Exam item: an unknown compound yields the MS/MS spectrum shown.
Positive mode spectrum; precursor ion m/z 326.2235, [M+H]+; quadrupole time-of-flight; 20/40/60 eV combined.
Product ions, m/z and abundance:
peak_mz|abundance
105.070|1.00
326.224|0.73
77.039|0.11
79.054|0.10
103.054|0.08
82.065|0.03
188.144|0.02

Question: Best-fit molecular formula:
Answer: C20H27N3O
Question: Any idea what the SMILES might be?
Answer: Cc1cccc(CN2CCC(NC(=O)C3(C#N)CCCC3)CC2)c1
Question: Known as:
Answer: 1-cyano-N-{1-[(3-methylphenyl)methyl]piperidin-4-yl}cyclopentane-1-carboxamide
